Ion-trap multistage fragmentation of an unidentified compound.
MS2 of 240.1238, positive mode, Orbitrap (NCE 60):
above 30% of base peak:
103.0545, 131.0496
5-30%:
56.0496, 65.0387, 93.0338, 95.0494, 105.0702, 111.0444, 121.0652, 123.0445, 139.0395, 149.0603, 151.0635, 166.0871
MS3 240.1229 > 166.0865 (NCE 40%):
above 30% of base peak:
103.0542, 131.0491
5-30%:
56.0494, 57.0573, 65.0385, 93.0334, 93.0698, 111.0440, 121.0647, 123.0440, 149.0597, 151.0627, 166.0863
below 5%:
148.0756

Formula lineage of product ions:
C12H18NO4+ -(C3H6O2)-> C9H12NO2+
Adduct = [M+H]+
Formula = C12H17NO4
Smiles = C(c1ccc(O)c(O)c1)C(C)(N)C(=O)OCC
Name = Methyldopate
